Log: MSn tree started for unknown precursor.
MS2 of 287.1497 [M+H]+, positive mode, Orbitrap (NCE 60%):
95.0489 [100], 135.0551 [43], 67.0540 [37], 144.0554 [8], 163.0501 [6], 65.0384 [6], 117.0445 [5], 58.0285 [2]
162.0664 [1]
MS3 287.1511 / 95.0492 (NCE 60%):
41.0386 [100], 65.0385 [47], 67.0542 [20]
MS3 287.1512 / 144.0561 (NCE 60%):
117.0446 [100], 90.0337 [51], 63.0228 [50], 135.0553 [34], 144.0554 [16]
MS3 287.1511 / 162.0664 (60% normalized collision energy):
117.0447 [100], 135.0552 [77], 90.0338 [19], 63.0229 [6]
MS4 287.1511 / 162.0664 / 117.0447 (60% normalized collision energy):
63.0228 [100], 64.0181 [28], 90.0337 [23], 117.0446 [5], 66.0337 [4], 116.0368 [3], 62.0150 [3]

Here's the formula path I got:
C15H19N4O2+, minus C9H12N4O gives C6H7O+
C15H19N4O2+, minus C7H13NO2 gives C8H6N3+
C15H19N4O2+, minus C7H11NO gives C8H8N3O+, minus CH3NO gives C7H5N2+
{"formula": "C15H18N4O2", "smiles": "[nH]1ccc2nc(C(=O)NC3CCCC3C(=O)NC)ccc12"}
